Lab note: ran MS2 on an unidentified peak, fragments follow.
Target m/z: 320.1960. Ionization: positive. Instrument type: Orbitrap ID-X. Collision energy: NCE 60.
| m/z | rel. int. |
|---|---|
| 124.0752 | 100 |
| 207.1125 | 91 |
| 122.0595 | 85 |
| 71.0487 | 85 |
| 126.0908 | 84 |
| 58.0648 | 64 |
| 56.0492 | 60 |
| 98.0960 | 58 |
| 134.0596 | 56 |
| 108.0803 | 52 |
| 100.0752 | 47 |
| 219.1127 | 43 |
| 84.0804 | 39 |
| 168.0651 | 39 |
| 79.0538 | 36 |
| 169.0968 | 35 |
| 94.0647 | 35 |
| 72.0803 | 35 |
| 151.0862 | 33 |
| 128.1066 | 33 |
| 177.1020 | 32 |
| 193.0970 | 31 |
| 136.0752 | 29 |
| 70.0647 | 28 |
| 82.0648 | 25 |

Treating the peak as [M+H]+ leaves a neutral of 320.1960 - 1.0073 = 319.1887 Da.
Neutral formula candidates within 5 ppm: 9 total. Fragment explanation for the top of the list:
C11H26N7O2P +0.5 ppm, 80%
C10H22FN9O2 +2.1 ppm, 87%
C17H25N3O3 -2.7 ppm, 100%
C10H25N9OS -4.9 ppm, 93%
C17H25N3O3 is favoured by the fragmentation data (-2.7 ppm; RDBE 7).
Which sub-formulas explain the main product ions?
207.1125 C11H15N2O2+, loss of C6H11NO
126.0908 C7H12NO+, loss of C10H14N2O2
124.0752 C7H10NO+, loss of C10H16N2O2
122.0595 C7H8NO+, loss of C10H18N2O2
71.0487 C4H7O+, loss of C13H19N3O2
Record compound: 3-[4-(oxolan-3-yl)-1,4-diazepane-1-carbonyl]-4,5,6,7-tetrahydro-1,2-benzoxazole [C17H25N3O3] C1CCc2c(C(=O)N3CCCN(C4CCOC4)CC3)noc2C1
